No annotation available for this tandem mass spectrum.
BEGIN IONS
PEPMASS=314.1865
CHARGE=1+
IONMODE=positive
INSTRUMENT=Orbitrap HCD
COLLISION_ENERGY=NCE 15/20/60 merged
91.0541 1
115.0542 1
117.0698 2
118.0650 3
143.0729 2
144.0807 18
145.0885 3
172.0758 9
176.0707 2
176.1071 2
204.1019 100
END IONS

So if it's [M+H]+, the molecule itself is 314.1865 - 1.0073 = 313.1792 Da.
Against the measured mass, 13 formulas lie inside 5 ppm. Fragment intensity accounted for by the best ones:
C9H25FN7O2P +0.3 ppm, 94%
C10H25ClFN7O -0.3 ppm, 79%
C18H23N3O2 +0.6 ppm, 100%
C8H21F2N9O2 +1.9 ppm, 95%
Chosen: C18H23N3O2. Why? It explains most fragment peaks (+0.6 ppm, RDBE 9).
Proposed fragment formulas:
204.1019 C12H14NO2+, loss of C6H10N2
172.0758 C11H10NO+, loss of C7H14N2O
145.0885 C10H11N+, loss of C8H13N2O2
144.0807 C10H10N+, loss of C8H14N2O2
Fragments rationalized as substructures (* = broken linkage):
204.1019 *C(=O)c1ccc(N2CCC(OC)C2)cc1
172.0758 *C(=O)c1ccc(N2CCC(*)C2)cc1
145.0885 *c1ccc(N2CCC(*)C2)cc1
144.0807 *c1ccc(N2CCC(*)C2)cc1
Annotation: COC1CCN(c2ccc(C(=O)NCCn3cccc3)cc2)C1, C18H23N3O2
